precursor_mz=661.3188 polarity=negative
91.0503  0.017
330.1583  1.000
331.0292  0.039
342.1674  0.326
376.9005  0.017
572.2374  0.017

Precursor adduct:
[2M-H]-
What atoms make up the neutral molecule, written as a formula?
C16H21N5O3
Functional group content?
amide; secondary amine; pyridine; pyrrolidine; pyrimidine
Deduced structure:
n1(C)c(=O)c2cc(NC(=O)CCC3CCNC3)cnc2n(C)c1=O
Which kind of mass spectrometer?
Bruker timsTOF Pro 2
Collision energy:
40 eV
CCS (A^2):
260.5
